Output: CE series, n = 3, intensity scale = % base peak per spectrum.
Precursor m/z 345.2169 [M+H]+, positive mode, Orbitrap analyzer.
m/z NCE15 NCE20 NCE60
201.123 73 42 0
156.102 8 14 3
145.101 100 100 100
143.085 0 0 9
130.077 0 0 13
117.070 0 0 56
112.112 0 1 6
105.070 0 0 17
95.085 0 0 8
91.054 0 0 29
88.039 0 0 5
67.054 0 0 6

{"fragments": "201.123 C9H17N2O3+; 156.102 C8H14NO2+; 145.101 C11H13+; 130.077 C10H10+; 117.070 C9H9+; 105.070 C8H9+; 91.054 C7H7+", "formula": "C20H28N2O3", "smiles": "CC1CC(CO)CN(C(=O)C(=O)NC2CC(C)(C)c3ccccc32)C1"}
